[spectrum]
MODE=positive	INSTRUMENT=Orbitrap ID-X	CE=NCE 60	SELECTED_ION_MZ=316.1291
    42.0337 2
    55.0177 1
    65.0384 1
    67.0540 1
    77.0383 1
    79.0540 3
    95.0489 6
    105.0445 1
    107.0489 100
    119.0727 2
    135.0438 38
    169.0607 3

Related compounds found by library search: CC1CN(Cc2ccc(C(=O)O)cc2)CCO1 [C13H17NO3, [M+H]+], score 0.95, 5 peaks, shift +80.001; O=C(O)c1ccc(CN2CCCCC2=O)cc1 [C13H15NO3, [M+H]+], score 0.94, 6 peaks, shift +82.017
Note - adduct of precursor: [M+H]+
Molecular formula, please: C16H17N3O4
2D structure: C(=O)(c1c(C)c(C)n[nH]c1=O)N(C)Cc1ccc(C(=O)O)cc1
